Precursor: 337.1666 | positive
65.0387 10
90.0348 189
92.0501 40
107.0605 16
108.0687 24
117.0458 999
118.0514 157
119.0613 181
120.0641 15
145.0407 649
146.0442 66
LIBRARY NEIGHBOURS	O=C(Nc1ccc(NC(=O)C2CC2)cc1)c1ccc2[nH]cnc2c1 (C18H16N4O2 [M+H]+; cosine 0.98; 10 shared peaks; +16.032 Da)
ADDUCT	[M+H]+
NEUTRAL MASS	336.1586
FORMULA	C19H20N4O2
FRAGMENTS	145.0407 C8H5N2O+, 119.0613 C7H7N2+, 117.0458 C7H5N2+, 92.0501 C6H6N+, 90.0348 C6H4N+
SMILES	CC(C)(C)C(=O)Nc1ccc(NC(=O)c2ccc3[nH]cnc3c2)cc1
INSTRUMENT	Bruker timsTOF Pro 2
COLLISION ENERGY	60 eV
CCS	181.0
